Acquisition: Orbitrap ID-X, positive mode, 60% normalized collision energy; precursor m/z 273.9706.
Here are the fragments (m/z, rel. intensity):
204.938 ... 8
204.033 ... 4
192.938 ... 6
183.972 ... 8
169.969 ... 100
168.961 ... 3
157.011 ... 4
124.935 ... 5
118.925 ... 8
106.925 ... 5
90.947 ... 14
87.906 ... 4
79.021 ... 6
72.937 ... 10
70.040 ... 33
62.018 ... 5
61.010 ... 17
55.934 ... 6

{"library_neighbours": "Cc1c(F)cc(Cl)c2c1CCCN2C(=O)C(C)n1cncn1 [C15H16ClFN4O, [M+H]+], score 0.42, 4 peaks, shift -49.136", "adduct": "[M+H]+", "formula": "C10H6Cl3N3", "fragments": "204.938 C8H4Cl3+, 169.969 C8H4Cl2+, 70.040 C2H4N3+", "class": "Benzenoids > Benzene and substituted derivatives > Halobenzenes", "name": "Loreclezole", "smiles": "ClC(=Cn1cncn1)c1ccc(Cl)cc1Cl"}
